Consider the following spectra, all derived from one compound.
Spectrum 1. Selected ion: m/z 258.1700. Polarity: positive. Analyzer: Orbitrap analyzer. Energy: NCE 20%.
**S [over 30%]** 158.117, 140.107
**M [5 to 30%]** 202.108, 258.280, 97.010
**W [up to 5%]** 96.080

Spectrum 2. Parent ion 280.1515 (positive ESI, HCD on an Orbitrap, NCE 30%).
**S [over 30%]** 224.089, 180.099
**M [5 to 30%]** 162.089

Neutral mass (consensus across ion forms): 257.1627 from 258.1700 as [M+H]+, 257.1623 from 280.1515 as [M+Na]+
{"formula": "C13H23NO4", "fragments": "from the [M+H]+ precursor, 202.108 C9H16NO4+; 158.117 C8H16NO2+; 140.107 C8H14NO+; 96.080 C6H10N+", "smiles": "CC(C)(C)OC(=O)N1CCCC(CCC(=O)O)C1"}
